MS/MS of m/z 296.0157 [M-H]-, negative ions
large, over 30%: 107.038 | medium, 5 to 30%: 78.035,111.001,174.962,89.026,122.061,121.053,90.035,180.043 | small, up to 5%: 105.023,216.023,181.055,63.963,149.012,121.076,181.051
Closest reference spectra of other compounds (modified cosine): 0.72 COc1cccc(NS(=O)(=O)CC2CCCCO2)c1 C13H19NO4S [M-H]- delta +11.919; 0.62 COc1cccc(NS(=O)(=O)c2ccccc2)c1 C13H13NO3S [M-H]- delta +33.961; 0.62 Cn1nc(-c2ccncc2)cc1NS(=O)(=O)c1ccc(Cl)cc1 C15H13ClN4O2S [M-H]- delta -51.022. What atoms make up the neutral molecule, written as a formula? C13H12ClNO3S. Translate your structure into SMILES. COc1cccc(NS(=O)(=O)c2cccc(Cl)c2)c1. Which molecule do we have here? 3-chloro-N-(3-methoxyphenyl)benzene-1-sulfonamide. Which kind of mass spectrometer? Bruker timsTOF Pro 2. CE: 60 eV. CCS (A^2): 163.3.
